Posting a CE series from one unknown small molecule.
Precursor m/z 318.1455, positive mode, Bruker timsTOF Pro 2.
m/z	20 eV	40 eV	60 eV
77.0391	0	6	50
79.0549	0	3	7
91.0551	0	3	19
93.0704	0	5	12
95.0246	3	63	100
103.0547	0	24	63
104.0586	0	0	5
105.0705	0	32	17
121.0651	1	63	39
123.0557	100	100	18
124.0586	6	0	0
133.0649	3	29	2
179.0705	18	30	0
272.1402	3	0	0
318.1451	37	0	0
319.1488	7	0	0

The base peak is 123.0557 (C6H7N2O+) when the collision energy is low and 95.0246 (C4H3N2O+) when it is high.
1. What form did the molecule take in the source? [M+H]+
2. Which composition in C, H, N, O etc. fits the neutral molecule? C16H19N3O4
3. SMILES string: CCn1cc(C(=O)NCCc2ccc(OCC(=O)O)cc2)cn1
4. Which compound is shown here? 2-(4-{2-[(1-ethyl-1H-pyrazol-4-yl)formamido]ethyl}phenoxy)acetic acid
